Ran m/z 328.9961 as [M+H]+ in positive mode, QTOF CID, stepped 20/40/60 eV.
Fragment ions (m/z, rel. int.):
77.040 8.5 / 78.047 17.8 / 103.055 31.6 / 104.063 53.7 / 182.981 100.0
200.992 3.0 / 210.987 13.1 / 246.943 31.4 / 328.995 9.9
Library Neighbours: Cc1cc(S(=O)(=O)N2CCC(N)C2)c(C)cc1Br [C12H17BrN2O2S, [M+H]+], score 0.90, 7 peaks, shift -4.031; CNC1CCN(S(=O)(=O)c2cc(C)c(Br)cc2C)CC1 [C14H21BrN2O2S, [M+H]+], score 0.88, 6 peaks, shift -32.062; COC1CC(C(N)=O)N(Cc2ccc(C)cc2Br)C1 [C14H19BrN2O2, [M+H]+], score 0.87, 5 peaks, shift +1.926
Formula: C12H13BrN2O2S
Precursor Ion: C12H14BrN2O2S+
Fragments: 182.981 C8H8Br+, 104.063 C8H8+, 103.055 C8H7+
Diagnostic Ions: 77.040 = phenyl
Smiles: Cc1cc(C)c(S(=O)(=O)n2ccc(C)n2)cc1Br
